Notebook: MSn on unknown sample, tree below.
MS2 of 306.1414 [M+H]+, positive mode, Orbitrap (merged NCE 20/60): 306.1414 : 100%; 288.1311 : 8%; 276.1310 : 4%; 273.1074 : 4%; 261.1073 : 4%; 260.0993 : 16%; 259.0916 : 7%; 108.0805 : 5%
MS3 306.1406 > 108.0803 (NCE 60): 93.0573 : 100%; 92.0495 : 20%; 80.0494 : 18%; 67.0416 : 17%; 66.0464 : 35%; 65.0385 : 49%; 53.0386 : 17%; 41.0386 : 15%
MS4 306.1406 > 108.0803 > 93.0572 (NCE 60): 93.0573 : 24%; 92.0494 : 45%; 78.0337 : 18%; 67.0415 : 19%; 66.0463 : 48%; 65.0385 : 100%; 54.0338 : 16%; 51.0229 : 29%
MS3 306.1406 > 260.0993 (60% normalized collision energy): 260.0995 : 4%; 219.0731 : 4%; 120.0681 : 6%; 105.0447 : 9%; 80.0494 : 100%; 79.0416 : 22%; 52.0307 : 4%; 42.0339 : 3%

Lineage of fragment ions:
C16H18F2N3O+ -(C2H6O)-> C14H12F2N3+
Formula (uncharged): C16H17F2N3O. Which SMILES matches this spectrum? Cc1nc(Nc2ccc(F)cc2F)cc(C2CCOCC2)n1. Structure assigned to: N-(2,4-difluorophenyl)-2-methyl-6-(oxan-4-yl)pyrimidin-4-amine.
